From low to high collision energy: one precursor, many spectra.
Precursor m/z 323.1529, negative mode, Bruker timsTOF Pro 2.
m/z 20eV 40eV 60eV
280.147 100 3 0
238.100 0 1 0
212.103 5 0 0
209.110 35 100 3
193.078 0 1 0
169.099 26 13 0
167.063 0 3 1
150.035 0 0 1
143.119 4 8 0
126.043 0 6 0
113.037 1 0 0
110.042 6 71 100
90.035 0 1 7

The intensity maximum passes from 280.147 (C14H19FN3O2-) at low energy to 110.042 (C6H5FN-) at high energy.
Adduct	[M-H]-
Formula	C15H21FN4O3
Smiles	CC(NC(N)=O)C(=O)N(CC(=O)Nc1ccc(F)cc1)C(C)C
Name	2-(carbamoylamino)-N-{[(4-fluorophenyl)carbamoyl]methyl}-N-(propan-2-yl)propanamide
